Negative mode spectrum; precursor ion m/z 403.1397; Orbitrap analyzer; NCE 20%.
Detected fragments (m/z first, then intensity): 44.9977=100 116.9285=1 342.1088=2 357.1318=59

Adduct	[M+HCOO]-
Formula	C20H22O6
Rdbe	10
Class	Lignans, neolignans and related compounds > Furanoid lignans
Groups	phenol; methoxy; benzene ring
Name	Clemaphenol A
Smiles	c1(OC)ccc(C2OCC3C(c4ccc(OC)c(O)c4)OCC23)cc1O
